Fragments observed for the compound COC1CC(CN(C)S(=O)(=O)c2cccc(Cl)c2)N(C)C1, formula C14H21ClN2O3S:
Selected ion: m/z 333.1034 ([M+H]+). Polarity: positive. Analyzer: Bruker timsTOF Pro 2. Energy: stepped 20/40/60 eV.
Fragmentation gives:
{80.0502 / 3 | 81.0580 / 5 | 82.0657 / 15 | 94.0657 / 7 | 96.0814 / 19 | 111.0000 / 5 | 114.0919 / 8 | 128.1074 / 58 | 301.0775 / 4 | 333.1045 / 100}
CCS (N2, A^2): 171.2
